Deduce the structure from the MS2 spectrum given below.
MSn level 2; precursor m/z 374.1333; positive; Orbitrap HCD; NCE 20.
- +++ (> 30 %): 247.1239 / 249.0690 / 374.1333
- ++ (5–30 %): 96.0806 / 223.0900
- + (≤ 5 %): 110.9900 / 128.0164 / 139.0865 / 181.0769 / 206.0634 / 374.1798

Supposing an [M+H]+ ion, M works out to 374.1333 - 1.0073 = 373.1260 Da.
Of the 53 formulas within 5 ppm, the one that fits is C19H20FN3O2S (0.0 ppm, RDBE 11).
Major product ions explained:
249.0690 C12H13N2O2S+, loss of C7H8FN
247.1239 C14H16FN2O+, loss of C5H5NOS
223.0900 C11H15N2OS+, loss of C8H6FNO
139.0865 C7H11N2O+, loss of C12H10FNOS
110.9900 C5H3OS+, loss of C14H18FN3O
96.0806 C6H10N+, loss of C13H11FN2O2S
Fragmentation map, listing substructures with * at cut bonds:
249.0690 *C(=O)N1CC2CC(NC(=O)c3cccs3)C1C2
247.1239 *C1CC2CC1N(C(=O)NCc1cccc(F)c1)C2
223.0900 *N1CC2CC(NC(=O)c3cccs3)C1C2
110.9900 *C(=O)c1cccs1
The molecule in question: N-[(3-FLUOROPHENYL)METHYL]-6-(THIOPHENE-2-AMIDO)-2-AZABICYCLO[2.2.1]HEPTANE-2-CARBOXAMIDE (C19H20FN3O2S), SMILES O=C(NC1CC2CC1N(C(=O)NCc1cccc(F)c1)C2)c1cccs1.
